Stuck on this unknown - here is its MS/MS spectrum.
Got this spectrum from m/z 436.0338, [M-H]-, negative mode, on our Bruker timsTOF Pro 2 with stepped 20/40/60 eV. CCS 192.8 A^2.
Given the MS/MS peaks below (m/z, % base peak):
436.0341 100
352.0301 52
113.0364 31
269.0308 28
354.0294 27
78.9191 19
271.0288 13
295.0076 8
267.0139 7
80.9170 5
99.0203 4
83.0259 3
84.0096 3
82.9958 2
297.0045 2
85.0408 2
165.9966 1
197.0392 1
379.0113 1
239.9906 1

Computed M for [M-H]-: 436.0338 + 1.0073 = 437.0411
Allowing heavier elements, C18H20BrN3O3S fits at +0.5 ppm (RDBE 10).
The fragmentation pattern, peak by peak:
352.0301 C14H15BrN3O3-, loss of C4H4S
295.0076 C12H12BrN2O2-, loss of C6H7NOS
269.0308 C11H14BrN2O-, loss of C7H5NO2S
267.0139 C11H12BrN2O-, loss of C7H7NO2S
113.0364 C4H5N2O2-, loss of C14H14BrNOS
99.0203 C3H3N2O2-, loss of C15H16BrNOS
78.9191 Br-, loss of C18H19N3O3S; bromide
Portions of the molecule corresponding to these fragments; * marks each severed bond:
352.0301 *C(=O)NCC(=O)NCC(=O)NC(CC)c1ccc(Br)cc1
295.0076 *C(=O)NCC(=O)NC(CC)c1ccc(Br)cc1
269.0308 *NCC(=O)NC(CC)c1ccc(Br)cc1
267.0139 *NCC(=O)NC(CC)c1ccc(Br)cc1
ID: CCC(NC(=O)CNC(=O)CNC(=O)c1cccs1)c1ccc(Br)cc1  FORMULA: C18H20BrN3O3S
